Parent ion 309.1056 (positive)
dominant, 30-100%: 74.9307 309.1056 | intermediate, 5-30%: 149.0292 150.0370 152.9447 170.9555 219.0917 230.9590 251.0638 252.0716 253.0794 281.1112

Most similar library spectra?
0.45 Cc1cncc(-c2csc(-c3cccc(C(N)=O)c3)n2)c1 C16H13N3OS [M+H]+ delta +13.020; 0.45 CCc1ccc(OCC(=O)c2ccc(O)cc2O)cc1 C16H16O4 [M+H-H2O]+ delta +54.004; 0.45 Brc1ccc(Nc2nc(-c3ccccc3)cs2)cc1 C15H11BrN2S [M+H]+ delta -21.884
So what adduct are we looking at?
[M+H]+
Formula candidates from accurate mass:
C18H16N2OS (0.0 ppm), C9H20Cl2F2N4O (+0.3 ppm), C17H18ClFO2 (+1.3 ppm); 25 CHNOPSFCl formulas within 5 ppm
Identify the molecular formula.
C18H16N2OS
Which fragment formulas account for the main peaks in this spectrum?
281.1112 C17H17N2S+, 253.0794 C15H13N2S+, 252.0716 C15H12N2S+, 251.0638 C15H11N2S+, 219.0917 C15H11N2+
Which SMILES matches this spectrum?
CCSc1ccc(-c2nn(-c3ccccc3)cc2C=O)cc1
Instrument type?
Orbitrap ID-X, MSn scans merged into one pseudo-MS2
Collision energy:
merged NCE 20/40/45/60
